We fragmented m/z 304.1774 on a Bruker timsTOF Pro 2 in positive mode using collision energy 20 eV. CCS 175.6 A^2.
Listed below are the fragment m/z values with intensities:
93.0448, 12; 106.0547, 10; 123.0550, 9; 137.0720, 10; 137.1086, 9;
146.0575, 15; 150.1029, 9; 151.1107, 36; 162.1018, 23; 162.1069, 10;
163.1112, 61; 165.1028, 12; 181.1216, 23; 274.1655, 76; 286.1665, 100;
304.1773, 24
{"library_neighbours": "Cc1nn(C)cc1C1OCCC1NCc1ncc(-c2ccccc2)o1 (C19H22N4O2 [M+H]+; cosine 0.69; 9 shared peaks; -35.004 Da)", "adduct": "[M+H]+", "neutral_mass": "303.1695", "candidate_formulas": "C7H23ClFN9O (+1.0 ppm), C10H24F3N5S (-1.1 ppm), C15H21N5O2 (+2.0 ppm), C14H26ClN3O2 (-4.1 ppm), C10H22ClN9 (+4.8 ppm); 14 CHNOPSFCl formulas within 10 ppm", "formula": "C15H21N5O2", "fragments": "286.1665 C15H20N5O+, 165.1028 C9H13N2O+, 150.1029 C8H12N3+, 137.1086 C8H13N2+, 137.0720 C7H9N2O+, 123.0550 C6H7N2O+, 106.0547 C6H6N2+, 93.0448 C5H5N2+", "smiles": "c1nn(C)c(C)c1C1OCCC1NCc1nccnc1OC"}
